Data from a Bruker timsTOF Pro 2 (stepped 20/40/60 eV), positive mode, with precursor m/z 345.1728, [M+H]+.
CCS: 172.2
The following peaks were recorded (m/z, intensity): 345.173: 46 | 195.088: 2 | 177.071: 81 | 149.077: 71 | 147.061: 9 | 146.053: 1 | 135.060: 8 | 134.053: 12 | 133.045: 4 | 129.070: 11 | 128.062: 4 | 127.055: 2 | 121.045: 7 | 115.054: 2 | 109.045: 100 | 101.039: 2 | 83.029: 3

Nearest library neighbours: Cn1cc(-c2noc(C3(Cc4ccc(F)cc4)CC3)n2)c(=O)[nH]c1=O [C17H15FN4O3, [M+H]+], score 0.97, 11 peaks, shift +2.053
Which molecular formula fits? C18H21FN4O2
PRECURSOR_FORMULA: C18H22FN4O2+
In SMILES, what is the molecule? O=C(N1CCCC(c2nc(=O)[nH][nH]2)C1)C1(Cc2ccccc2F)CC1
Which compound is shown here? 5-(1-{1-[(2-fluorophenyl)methyl]cyclopropanecarbonyl}piperidin-3-yl)-2,3-dihydro-1H-1,2,4-triazol-3-one
